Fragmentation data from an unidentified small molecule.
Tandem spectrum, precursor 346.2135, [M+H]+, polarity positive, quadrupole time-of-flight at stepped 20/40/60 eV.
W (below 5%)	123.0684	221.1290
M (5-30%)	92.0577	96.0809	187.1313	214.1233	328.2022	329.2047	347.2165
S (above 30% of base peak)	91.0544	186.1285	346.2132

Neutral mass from [M+H]+: 346.2135 - 1.0073 = 345.2062 Da.
The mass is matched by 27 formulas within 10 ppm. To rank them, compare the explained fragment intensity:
C12H24FN9O2 +7.3 ppm, 83%
C19H27N3O3 +2.8 ppm, 80%
C13H28N7O2P +5.8 ppm, 68%
C24H27NO -8.8 ppm, 66%
Tie-break: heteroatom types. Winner C19H27N3O3 (+2.8 ppm, RDBE 8); runner-up C12H24FN9O2 needs more element kinds.
Assigned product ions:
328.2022 C19H26N3O2+, loss of water (H2O)
221.1290 C12H17N2O2+, loss of C7H11NO
214.1233 C14H16NO+, loss of C5H12N2O2
186.1285 C13H16N+, loss of C6H12N2O3
96.0809 C6H10N+, loss of C13H18N2O3
91.0544 C7H7+, loss of C12H21N3O3; benzyl/tropylium
Which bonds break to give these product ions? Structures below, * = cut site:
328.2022 *C1(CC(=O)N2CCNC(=O)CC2)CCCN(Cc2ccccc2)C1
214.1233 *C(=O)CC1(*)CCCN(Cc2ccccc2)C1
186.1285 *CC1(*)CCCN(Cc2ccccc2)C1
91.0544 *Cc1ccccc1
The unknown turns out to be 1-[2-(1-benzyl-3-hydroxypiperidin-3-yl)acetyl]-1,4-diazepan-5-one; its formula is C19H27N3O3 and its SMILES is C1CN(C(=O)CC2(O)CCCN(Cc3ccccc3)C2)CCC(=O)N1.
